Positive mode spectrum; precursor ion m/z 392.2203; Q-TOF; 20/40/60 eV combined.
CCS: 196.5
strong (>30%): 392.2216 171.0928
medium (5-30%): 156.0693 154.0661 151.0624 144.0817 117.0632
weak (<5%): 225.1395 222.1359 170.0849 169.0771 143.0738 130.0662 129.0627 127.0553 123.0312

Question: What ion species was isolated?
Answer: [M+H]+
Question: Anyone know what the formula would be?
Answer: C21H25N7O
Question: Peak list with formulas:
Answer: 171.0928 C11H11N2+; 170.0849 C11H10N2+; 156.0693 C10H8N2+; 154.0661 C11H8N+; 151.0624 C6H7N4O+
Question: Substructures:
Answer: amide, benzene ring, pyrazole
Question: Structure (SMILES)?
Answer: CC1(C)Cc2c(cnn2-c2ccccc2)CN(C(=O)c2nc3n(n2)CCCN3)C1
